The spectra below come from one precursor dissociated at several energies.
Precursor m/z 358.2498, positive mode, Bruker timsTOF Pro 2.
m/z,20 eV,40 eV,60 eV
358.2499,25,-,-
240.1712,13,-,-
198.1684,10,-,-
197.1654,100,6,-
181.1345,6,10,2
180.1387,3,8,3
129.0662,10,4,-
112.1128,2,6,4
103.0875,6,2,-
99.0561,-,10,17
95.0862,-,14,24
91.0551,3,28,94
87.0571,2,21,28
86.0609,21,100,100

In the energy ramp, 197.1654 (C11H21N2O+) starts as the base peak and 86.0609 (C4H8NO+) ends as it.
Q: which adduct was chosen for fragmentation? [M+H]+
Main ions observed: 240.1712 C12H22N3O2+, 197.1654 C11H21N2O+, 99.0561 C4H7N2O+, 95.0862 C7H11+, 91.0551 C7H7+, 87.0571 C3H7N2O+, 86.0609 C4H8NO+
Formula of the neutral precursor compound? C21H31N3O2
Putative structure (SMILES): CCC(NC(=O)N1CCN(C(C)=O)C2(CCCCC2)C1)c1ccccc1
